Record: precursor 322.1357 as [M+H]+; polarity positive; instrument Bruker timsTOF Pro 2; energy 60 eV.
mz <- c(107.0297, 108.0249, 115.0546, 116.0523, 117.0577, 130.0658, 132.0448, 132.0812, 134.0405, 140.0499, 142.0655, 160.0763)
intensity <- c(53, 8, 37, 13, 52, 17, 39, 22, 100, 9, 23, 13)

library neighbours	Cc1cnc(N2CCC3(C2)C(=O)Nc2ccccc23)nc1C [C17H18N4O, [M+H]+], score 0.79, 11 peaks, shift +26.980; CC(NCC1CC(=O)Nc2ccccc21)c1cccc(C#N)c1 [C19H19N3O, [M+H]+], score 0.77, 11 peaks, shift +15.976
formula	C19H16FN3O
smiles	N#Cc1ccc(CN2CCC3(C2)C(=O)Nc2ccccc23)c(F)c1
